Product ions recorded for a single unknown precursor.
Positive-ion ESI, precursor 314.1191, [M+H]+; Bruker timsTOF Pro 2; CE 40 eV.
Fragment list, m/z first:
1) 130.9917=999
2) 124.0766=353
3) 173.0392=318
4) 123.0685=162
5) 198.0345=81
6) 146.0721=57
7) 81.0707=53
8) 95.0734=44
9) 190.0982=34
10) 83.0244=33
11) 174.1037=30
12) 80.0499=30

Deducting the [M+H]+ adduct from the precursor gives 314.1191 - 1.0073 = 313.1118 Da.
44 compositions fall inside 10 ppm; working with C13H19N3O4S (+7.0 ppm; RDBE 6).
Major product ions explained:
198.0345 C7H8N3O2S+, loss of C6H12O2
173.0392 C6H9N2O2S+, loss of C7H11NO2
130.9917 C3H3N2O2S+, loss of C10H17NO2
124.0766 C7H10NO+, loss of C6H10N2O3S
123.0685 C7H9NO+, loss of C6H11N2O3S
Parts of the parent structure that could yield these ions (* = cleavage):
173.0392 *S(=O)(=O)c1cnn(C(C)C)c1
130.9917 *n1cc(S(*)(=O)=O)cn1
124.0766 *C(=O)C1CC2CCC1N2*
123.0685 *C(=O)C1CC2CCC1N2*
What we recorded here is 7-{[1-(propan-2-yl)-1H-pyrazol-4-yl]sulfonyl}-7-azabicyclo[2.2.1]heptane-2-carboxylic acid, with formula C13H19N3O4S and SMILES CC(C)n1cc(S(=O)(=O)N2C3CCC2C(C(=O)O)C3)cn1.
